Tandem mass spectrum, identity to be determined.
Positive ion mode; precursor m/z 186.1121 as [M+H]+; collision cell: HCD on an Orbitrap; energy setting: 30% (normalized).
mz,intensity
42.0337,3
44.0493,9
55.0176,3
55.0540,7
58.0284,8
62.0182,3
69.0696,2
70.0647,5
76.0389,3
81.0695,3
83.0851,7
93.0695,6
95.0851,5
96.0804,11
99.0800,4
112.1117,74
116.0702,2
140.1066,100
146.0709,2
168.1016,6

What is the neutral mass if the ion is [M+H]+? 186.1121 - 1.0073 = 185.1048 Da.
Result: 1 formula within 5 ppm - C9H15NO3, -2.0 ppm, RDBE 3.
Fragments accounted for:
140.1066 C8H14NO+, loss of formic acid (or H2O + CO) (CH2O2)
112.1117 C7H14N+, loss of C2H2O3
96.0804 C6H10N+, loss of C3H6O3
83.0851 C6H11+, loss of C3H5NO3
58.0284 C2H4NO+, loss of C7H12O2
55.0540 C4H7+, loss of C5H9NO3
44.0493 C2H6N+, loss of C7H10O3
Interpreted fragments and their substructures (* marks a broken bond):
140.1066 *CN1CCCCCCC1=O
83.0851 *CCCCCC*
The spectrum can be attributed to 2-(2-oxoazocan-1-yl)acetic acid, C9H15NO3, O=C(O)CN1CCCCCCC1=O.
